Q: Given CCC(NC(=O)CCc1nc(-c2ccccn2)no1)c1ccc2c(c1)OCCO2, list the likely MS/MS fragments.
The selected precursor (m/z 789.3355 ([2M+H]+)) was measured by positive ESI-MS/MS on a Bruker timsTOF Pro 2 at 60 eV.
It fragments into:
#ProductMz | Relative intensity % | ion
149.0597 | 11 | C9H9O2+
177.0921 | 100 | C11H13O2+
219.0876 | 11 | C10H11N4O2+
